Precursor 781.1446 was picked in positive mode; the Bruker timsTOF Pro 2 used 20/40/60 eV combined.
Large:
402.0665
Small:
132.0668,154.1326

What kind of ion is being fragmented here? [2M+Na]+. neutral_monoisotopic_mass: 379.0773. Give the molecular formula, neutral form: C15H17N5O3S2. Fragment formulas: 402.0665 C15H17N5NaO3S2+. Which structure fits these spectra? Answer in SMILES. COc1cccc(-c2nsc(NS(=O)(=O)c3cn(C(C)C)cn3)n2)c1. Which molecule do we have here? N-[3-(3-methoxyphenyl)-1,2,4-thiadiazol-5-yl]-1-(propan-2-yl)-1H-imidazole-4-sulfonamide.
